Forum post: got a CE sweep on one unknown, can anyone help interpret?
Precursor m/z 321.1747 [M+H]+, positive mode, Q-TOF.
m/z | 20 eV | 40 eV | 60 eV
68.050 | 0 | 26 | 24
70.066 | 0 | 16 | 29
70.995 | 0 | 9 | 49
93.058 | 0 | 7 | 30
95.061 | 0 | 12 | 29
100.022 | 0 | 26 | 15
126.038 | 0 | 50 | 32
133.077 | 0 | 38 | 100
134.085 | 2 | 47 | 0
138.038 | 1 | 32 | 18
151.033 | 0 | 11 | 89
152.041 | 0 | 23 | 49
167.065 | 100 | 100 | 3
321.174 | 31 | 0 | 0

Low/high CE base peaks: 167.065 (C8H11N2S+) / 133.077 (C8H9N2+).
1. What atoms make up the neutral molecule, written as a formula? C16H24N4OS
2. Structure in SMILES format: CN(c1nc(CN2CC(=O)NC3CCCCC32)cs1)C1CC1
3. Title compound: 4-({2-[cyclopropyl(methyl)amino]-1,3-thiazol-4-yl}methyl)-decahydroquinoxalin-2-one
